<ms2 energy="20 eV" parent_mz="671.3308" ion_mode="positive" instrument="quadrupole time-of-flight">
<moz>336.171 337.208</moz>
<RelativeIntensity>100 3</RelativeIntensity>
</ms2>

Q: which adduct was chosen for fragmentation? [2M+H]+. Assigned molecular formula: C20H21N3O2. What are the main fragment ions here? 336.171 C20H22N3O2+.
